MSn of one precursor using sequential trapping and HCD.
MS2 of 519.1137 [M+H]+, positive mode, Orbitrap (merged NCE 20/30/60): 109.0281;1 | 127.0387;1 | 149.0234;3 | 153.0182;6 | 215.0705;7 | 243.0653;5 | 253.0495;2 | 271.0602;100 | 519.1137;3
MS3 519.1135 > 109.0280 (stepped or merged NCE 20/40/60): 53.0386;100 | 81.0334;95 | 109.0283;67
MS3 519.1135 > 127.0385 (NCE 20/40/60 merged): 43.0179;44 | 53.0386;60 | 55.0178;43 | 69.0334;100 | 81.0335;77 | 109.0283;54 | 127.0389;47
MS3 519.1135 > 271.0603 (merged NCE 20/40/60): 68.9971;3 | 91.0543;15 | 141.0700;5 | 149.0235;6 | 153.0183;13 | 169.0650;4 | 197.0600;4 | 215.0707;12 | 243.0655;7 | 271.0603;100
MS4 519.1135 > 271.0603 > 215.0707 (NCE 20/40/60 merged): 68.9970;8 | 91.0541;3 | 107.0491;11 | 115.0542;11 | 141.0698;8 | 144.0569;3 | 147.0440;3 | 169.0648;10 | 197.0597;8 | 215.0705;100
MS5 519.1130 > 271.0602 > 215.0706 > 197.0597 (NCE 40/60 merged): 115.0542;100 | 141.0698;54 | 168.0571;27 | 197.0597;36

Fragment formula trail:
C24H23O13+ -(C18H18O11)-> C6H5O2+
C24H23O13+ -(C18H16O10)-> C6H7O3+
C24H23O13+ -(C9H12O8)-> C15H11O5+ -(C2O2)-> C13H11O3+ -(H2O)-> C13H9O2+
Determine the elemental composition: C24H22O13. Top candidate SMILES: O=C(O)CC(=O)OCC1OC(Oc2cc(O)c3c(=O)c(-c4ccc(O)cc4)coc3c2)C(O)C(O)C1O. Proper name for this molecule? Malonylgenistin.
